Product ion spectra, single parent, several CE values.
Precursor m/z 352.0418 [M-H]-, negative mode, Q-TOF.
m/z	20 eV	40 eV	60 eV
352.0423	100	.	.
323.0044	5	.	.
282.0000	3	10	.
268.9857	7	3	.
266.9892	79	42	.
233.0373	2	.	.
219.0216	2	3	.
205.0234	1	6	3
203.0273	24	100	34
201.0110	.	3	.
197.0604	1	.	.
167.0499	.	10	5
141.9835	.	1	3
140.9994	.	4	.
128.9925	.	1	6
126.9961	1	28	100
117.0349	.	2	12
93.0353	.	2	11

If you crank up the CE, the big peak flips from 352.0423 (C16H15ClNO4S-) to 126.9961 (C6H4ClO-).
Top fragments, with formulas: 282.0000 C12H9ClNO3S-; 266.9892 C12H8ClO3S-; 203.0273 C12H8ClO-; 167.0499 C12H7O-; 126.9961 C6H4ClO-; 93.0353 C6H5O-. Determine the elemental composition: C16H16ClNO4S. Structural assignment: O=S(=O)(NC1(CO)CC1)c1ccc(Oc2ccccc2)c(Cl)c1.
